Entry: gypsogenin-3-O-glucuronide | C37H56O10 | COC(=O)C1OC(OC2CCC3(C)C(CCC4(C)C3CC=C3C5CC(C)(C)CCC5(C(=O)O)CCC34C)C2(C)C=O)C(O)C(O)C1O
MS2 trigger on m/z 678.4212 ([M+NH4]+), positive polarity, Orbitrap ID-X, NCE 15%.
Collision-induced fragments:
strong (>30%): 155.0333 [C7H7O4+] 173.0441 [C7H9O5+] 191.0544 [C7H11O6+] 453.3367 [C30H45O3+]
medium (5-30%): 425.3416 [C29H45O2+] 471.3471 [C30H47O4+]
